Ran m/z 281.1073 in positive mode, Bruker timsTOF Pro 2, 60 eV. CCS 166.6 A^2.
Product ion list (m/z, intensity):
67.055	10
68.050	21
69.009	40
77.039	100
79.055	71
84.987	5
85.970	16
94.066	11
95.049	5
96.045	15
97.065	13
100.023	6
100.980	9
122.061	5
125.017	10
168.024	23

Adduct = [M+H]+
Formula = C12H16N4O2S
Smiles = O=C(Nc1nnc(C2CC2)s1)N1CC2CC(O)C1C2
